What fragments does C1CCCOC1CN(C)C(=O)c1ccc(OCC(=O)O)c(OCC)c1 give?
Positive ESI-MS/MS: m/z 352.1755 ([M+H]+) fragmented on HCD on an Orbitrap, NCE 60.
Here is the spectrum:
{"peak_list": [[137.023,100.0],[165.054,54.3],[195.029,31.7],[223.060,21.2],[177.018,17.7],[149.023,15.3],[121.028,9.0],[136.015,8.2],[81.033,5.7],[125.023,4.5],[65.039,4.3],[109.028,3.9],[91.054,3.4],[95.049,3.3],[136.052,3.2],[93.033,3.1],[81.070,2.7],[127.039,2.7],[139.039,2.5],[79.054,2.0]]}
